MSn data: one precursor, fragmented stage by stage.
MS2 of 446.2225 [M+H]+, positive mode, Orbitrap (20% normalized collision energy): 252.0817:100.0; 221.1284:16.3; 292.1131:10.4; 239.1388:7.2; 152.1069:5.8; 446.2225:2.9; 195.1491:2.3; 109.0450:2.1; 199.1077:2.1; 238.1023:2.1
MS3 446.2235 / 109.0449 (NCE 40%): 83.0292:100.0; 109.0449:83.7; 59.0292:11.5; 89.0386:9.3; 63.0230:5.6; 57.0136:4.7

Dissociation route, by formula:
C27H29FN3O2+, minus C20H23N3O2 gives C7H6F+
Formula	C27H28FN3O2
Smiles	C1(=O)CCC2CN(C(=O)c3cc4ccccc4n3Cc3ccccc3F)CCC2N1C1CC1
